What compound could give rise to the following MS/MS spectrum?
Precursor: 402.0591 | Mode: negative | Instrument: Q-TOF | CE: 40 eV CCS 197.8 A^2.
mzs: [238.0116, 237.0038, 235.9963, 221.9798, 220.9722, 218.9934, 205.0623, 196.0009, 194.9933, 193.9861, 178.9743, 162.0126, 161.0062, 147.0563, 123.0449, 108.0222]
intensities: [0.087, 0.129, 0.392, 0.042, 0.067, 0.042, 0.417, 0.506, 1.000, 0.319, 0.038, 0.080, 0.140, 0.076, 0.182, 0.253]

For [M-H]- the neutral molecule weighs 402.0591 + 1.0073 = 403.0664.
211 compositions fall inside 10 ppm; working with C18H17N3O4S2 (+0.8 ppm; RDBE 12).
My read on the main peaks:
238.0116 C9H8N3OS2-, loss of C9H8O3
235.9963 C9H6N3OS2-, loss of C9H10O3
221.9798 C8H4N3OS2-, loss of C10H12O3
196.0009 C7H6N3S2-, loss of C11H10O4
193.9861 C7H4N3S2-, loss of C11H12O4
178.9743 C7H3N2S2-, loss of C11H13NO4
123.0449 C7H7O2-, loss of C11H9N3O2S2
Fragments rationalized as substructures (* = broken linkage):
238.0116 *Nc1nc(-c2cccs2)c(NC(C)=O)s1
235.9963 *Nc1nc(-c2cccs2)c(NC(C)=O)s1
196.0009 *Nc1nc(-c2cccs2)c(N*)s1
193.9861 *Nc1nc(-c2cccs2)c(N*)s1
The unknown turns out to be N-[5-acetamido-4-(thiophen-2-yl)-1,3-thiazol-2-yl]-2-(2-methoxyphenoxy)acetamide; its formula is C18H17N3O4S2 and its SMILES is N(C(C)=O)c1sc(NC(=O)COc2ccccc2OC)nc1-c1cccs1.
